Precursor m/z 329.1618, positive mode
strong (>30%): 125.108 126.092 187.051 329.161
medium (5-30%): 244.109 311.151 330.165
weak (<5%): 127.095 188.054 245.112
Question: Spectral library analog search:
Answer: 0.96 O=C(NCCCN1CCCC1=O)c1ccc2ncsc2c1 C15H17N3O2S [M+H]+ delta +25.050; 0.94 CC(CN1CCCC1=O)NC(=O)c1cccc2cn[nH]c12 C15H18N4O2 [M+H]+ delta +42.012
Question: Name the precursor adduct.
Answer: [M+H]+
Question: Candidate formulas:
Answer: C17H20N4O3 (+3.0 ppm), C12H20F4N4O2 (+7.0 ppm), C14H24N4O3S (-7.3 ppm); 42 CHNOPSFCl formulas within 10 ppm
Question: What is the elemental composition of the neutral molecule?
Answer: C17H20N4O3
Question: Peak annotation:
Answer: 311.151 C17H19N4O2+; 244.109 C13H14N3O2+; 187.051 C10H7N2O2+; 126.092 C7H12NO+; 125.108 C7H13N2+
Question: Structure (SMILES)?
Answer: Cc1nc2cc(C(=O)NC(C)CN3CCCC3=O)ccc2c(=O)[nH]1
Question: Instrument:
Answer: Bruker timsTOF Pro 2
Question: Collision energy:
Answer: 20 eV
Question: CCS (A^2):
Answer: 182.4
